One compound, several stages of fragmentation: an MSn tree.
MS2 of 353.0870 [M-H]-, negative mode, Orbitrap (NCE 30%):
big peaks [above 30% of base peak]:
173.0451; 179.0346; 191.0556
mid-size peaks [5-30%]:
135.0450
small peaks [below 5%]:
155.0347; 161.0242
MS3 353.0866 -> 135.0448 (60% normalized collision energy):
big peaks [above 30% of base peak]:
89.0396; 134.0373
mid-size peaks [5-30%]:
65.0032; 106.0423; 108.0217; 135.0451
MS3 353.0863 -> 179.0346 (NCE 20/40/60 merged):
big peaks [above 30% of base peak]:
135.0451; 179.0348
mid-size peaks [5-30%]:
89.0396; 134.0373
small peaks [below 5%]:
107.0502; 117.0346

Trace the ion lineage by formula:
C16H17O9- -(C8H10O7)-> C8H7O2-
C16H17O9- -(C7H10O5)-> C9H7O4-
formula	C16H18O9
class	Organic oxygen compounds > Organooxygen compounds > Alcohols and polyols
np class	Shikimates and Phenylpropanoids > Phenylpropanoids (C6-C3)
smiles	O=C(C=Cc1ccc(O)c(O)c1)OC1CC(O)(C(=O)O)CC(O)C1O
